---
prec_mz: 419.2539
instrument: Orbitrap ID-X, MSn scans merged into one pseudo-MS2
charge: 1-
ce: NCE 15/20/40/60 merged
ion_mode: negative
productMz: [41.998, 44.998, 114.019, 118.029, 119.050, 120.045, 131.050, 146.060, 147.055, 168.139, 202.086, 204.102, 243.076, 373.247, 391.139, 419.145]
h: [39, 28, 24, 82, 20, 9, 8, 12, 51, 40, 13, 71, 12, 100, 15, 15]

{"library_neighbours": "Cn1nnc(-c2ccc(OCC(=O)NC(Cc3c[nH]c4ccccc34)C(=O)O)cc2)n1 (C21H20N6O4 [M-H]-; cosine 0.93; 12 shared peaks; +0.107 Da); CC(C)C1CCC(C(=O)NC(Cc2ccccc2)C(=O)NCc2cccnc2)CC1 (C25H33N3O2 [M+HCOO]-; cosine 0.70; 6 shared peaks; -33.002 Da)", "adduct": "[M+HCOO]-", "formula": "C22H34N2O3", "fragments": "373.247 C22H33N2O3-; 204.102 C12H14NO2-; 202.086 C12H12NO2-; 168.139 C10H18NO-; 146.060 C9H8NO-; 131.050 C9H7O-; 41.998 CNO-", "diagnostic_ions": "41.998 = cyanate", "smiles": "CC(CO)NC(=O)C(Cc1ccccc1)NC(=O)C1CCC(C(C)C)CC1"}
